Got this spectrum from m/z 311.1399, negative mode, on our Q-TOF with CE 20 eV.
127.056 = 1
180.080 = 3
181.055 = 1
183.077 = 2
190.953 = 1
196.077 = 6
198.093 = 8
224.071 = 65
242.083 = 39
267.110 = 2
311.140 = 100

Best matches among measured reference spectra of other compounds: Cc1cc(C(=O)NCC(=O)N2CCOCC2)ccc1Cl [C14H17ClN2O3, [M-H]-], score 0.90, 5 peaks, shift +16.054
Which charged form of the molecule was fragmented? [M-H]-
Which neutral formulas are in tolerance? C18H20N2O3 (-0.7 ppm), C15H21FN2O4 (-4.4 ppm), C15H27ClF2S (-5.9 ppm); 37 CHNOPSFCl formulas within 10 ppm
Candidate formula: C18H20N2O3
Q: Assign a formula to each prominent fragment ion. 224.071 C14H10NO2-, 198.093 C13H12NO-, 196.077 C13H10NO-
In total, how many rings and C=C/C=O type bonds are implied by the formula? 10
SMILES: CC(NC(=O)c1cccc2ccccc12)C(=O)N1CCOCC1
Substance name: N-[1-(morpholin-4-yl)-1-oxopropan-2-yl]naphthalene-1-carboxamide
